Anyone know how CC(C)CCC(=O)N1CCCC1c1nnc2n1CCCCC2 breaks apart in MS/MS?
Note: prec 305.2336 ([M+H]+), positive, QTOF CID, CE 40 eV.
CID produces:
strong (>30%): 70.0655 [C4H8N+] 138.1035 [C7H12N3+]
medium (5-30%): 96.0562 [C4H6N3+] 190.1345 [C11H16N3+] 305.2337 [C17H29N4O+]
weak (<5%): 207.1606 [C11H19N4+] 236.1763
